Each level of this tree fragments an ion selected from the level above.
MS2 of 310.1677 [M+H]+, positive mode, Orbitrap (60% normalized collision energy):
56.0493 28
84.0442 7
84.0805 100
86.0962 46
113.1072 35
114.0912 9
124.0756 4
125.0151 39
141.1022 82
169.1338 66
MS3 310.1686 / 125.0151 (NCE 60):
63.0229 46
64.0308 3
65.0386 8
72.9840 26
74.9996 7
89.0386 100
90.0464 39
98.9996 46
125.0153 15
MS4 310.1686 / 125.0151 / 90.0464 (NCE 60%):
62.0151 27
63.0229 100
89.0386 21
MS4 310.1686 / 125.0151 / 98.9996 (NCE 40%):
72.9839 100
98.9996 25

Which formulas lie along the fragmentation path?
C16H25ClN3O+, minus C9H19N3O gives C7H6Cl+, minus Cl gives C7H6+
C16H25ClN3O+, minus C9H19N3O gives C7H6Cl+, minus C2H2 gives C5H4Cl+
Molecular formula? C16H24ClN3O
Annotation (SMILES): NC(CCNCc1ccc(Cl)cc1)C(=O)N1CCCCC1
